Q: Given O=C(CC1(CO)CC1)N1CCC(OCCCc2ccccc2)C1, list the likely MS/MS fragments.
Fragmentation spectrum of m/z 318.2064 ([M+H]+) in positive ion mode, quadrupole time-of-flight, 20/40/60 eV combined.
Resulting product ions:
mz[70.066]=3 [C4H8N+]
mz[91.055]=100 [C7H7+]
mz[117.071]=11 [C9H9+]
mz[119.087]=10 [C9H11+]
mz[128.065]=3 [C10H8+]
mz[129.071]=5 [C10H9+]
mz[143.087]=4 [C11H11+]
mz[171.118]=4 [C13H15+]
mz[186.093]=3 [C12H12NO+]
mz[206.155]=19 [C13H20NO+]
mz[232.134]=22 [C14H18NO2+]
mz[258.186]=3 [C17H24NO+]
mz[300.196]=99 [C19H26NO2+]
mz[318.207]=28 [C19H28NO3+]
CCS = 176.6
